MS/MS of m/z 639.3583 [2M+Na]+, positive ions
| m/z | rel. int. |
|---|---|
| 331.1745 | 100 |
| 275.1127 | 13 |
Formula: C15H24N4O3
Smiles: COC1CC(C(N)=O)N(C(=O)c2cn(C(C)(C)C)nc2C)C1
Name: (2S,4S)-1-(1-tert-butyl-3-methyl-1H-pyrazole-4-carbonyl)-4-methoxypyrrolidine-2-carboxamide
Instrument: Bruker timsTOF Pro 2
Collision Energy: 60 eV
Ccs: 265.7
